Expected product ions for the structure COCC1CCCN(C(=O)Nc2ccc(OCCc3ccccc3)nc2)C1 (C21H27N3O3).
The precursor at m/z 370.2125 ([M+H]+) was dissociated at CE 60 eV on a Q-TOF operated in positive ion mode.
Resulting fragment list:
- over 30%: 105.0705 [C8H9+]
- 5 to 30%: 77.0392 [C6H5+], 79.0547 [C6H7+], 103.0551 [C8H7+], 119.0248 [C6H3N2O+], 137.0354 [C6H5N2O2+]
- up to 5%: 98.0968 [C6H12N+]
Ion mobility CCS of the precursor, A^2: 191.5
